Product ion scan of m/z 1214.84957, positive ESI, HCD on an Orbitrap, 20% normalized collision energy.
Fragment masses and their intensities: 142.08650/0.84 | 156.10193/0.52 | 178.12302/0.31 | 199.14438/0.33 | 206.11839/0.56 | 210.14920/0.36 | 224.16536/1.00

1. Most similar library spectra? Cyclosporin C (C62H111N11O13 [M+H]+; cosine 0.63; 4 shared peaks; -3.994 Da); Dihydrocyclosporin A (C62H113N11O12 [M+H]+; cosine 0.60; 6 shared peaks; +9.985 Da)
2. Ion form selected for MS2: [M+H]+
3. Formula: C63H111N11O12
4. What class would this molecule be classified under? Organic acids and derivatives > Peptidomimetics > Peptoid-peptide hybrids
5. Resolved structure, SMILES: C=CC=CCC(C)C(O)C1C(=O)NC(CC)C(=O)N(C)CC(=O)N(C)C(CC(C)C)C(=O)NC(C(C)C)C(=O)N(C)C(CC(C)C)C(=O)NC(C)C(=O)NC(C)C(=O)N(C)C(CC(C)C)C(=O)N(C)C(CC(C)C)C(=O)N(C)C(C(C)C)C(=O)N1C
6. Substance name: Voclosporin
